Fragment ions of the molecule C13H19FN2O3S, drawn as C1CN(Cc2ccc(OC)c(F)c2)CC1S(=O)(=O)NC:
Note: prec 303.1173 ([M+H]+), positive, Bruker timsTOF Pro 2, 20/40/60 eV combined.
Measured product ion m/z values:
# m/z (Th)	abundance
139.056	100
77.039	9
105.034	5
96.037	5
303.118	3
109.045	2
124.032	2
Collision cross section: 166.6
